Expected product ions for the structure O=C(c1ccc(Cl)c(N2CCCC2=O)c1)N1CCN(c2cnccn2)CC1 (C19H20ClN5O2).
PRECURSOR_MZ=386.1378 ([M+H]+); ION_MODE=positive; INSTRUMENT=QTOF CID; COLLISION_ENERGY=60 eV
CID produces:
S, over 30%: m/z 158.061,186.056
M, 5 to 30%: m/z 222.032,159.032
W, up to 5%: m/z 166.006,194.038,194.001,130.065,91.018,138.011,157.052
CCS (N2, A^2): 181.4
